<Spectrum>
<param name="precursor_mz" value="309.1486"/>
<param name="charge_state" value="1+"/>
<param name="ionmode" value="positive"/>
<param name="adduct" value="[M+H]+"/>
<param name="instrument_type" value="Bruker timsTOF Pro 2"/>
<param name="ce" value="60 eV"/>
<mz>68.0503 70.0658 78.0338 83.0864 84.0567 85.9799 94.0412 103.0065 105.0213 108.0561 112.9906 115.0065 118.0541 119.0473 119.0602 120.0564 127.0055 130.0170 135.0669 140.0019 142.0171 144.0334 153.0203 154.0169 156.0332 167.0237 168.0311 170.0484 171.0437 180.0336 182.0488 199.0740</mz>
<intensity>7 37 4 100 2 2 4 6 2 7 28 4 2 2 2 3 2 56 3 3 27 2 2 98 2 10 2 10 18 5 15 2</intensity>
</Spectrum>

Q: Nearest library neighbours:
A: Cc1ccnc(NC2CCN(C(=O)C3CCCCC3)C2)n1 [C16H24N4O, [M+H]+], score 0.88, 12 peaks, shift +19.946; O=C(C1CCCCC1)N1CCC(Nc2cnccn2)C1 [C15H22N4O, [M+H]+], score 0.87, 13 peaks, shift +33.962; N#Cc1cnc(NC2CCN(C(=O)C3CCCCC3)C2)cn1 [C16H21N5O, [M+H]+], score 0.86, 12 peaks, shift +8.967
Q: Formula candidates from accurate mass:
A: C18H22F2S (+1.0 ppm), C13H20N6OS (-2.0 ppm), C15H21ClN4O (+3.0 ppm); 36 CHNOPSFCl formulas within 10 ppm
Q: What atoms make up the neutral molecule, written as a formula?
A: C15H21ClN4O
Q: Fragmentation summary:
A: 154.0169 C6H5ClN3+, 130.0170 C4H5ClN3+, 112.9906 C4H2ClN2+, 83.0864 C6H11+, 70.0658 C4H8N+
Q: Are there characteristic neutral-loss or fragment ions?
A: 70.0658 = pyrrolinium (proline/pyrrolidine immonium)
Q: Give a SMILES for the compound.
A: C1CCC(C(=O)N2CCC(Nc3ncc(Cl)cn3)C2)CC1
